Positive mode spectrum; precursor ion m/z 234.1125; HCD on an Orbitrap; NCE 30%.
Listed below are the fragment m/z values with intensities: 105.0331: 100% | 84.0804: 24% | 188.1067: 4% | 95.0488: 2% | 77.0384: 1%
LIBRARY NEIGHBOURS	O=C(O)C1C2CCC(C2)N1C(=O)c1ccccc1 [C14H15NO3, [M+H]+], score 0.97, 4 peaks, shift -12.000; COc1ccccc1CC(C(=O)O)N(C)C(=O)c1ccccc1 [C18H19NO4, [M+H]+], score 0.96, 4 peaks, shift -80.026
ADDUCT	[M+H]+
NEUTRAL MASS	233.1052
FORMULA	C13H15NO3
DIAGNOSTIC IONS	105.0331 = benzoyl
GROUPS	carboxylic acid; amide; benzene ring; pyrrolidine
SMILES	CC1(C(=O)O)CCCN1C(=O)c1ccccc1
NAME	1-benzoyl-2-methylpyrrolidine-2-carboxylic acid
